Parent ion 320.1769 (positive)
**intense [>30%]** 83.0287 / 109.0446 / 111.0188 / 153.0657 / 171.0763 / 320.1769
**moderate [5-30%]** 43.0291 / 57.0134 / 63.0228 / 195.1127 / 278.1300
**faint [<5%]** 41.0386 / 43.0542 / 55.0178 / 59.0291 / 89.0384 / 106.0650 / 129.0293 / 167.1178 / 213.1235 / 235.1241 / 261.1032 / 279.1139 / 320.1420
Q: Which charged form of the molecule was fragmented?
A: [M+H]+
Q: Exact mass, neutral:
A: 319.1696
Q: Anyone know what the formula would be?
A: C17H22FN3O2
Q: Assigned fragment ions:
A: 278.1300 C14H17FN3O2+; 261.1032 C14H14FN2O2+; 195.1127 C10H15N2O2+; 153.0657 C7H9N2O2+; 109.0446 C7H6F+; 43.0542 C3H7+
Q: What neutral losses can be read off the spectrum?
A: C3H6 (propene) to 278.1300
Q: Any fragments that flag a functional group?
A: 109.0446 = fluorobenzyl
Q: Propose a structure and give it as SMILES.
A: CCCOc1nn(CCC)cc1C(=O)NCc1ccc(F)cc1
Q: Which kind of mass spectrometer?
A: Orbitrap ID-X, MSn scans merged into one pseudo-MS2
Q: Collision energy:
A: stepped or merged NCE 20/30/40/60
